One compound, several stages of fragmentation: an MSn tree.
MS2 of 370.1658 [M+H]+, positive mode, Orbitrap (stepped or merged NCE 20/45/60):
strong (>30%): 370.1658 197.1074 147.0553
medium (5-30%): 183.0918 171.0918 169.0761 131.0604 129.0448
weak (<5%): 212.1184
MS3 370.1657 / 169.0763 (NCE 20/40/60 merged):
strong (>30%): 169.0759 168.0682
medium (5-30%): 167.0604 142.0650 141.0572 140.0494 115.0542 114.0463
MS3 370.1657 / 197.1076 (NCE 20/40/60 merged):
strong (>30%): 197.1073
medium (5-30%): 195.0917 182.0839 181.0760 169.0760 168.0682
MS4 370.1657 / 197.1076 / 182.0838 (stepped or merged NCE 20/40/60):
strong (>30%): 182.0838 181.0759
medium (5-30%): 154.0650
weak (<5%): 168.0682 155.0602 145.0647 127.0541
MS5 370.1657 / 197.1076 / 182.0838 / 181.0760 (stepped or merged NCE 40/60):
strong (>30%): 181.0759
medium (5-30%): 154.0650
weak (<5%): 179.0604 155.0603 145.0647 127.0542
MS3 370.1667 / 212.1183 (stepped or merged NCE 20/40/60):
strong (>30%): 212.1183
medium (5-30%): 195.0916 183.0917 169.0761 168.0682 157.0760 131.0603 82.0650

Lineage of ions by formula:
C22H20N5O+, minus C11H11N3O gives C11H9N2+
C22H20N5O+, minus C9H7N3O gives C13H13N2+, minus CH3 gives C12H10N2+, minus H gives C12H9N2+
C22H20N5O+, minus C9H6N2O gives C13H14N3+
Q: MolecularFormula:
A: C22H19N5O
Q: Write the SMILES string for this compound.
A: O=C(c1cnc2ccccc2n1)N1CCC(c2ccc3cccnc3n2)CC1
Q: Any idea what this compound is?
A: 2-[1-(quinoxaline-2-carbonyl)piperidin-4-yl]-1,8-naphthyridine
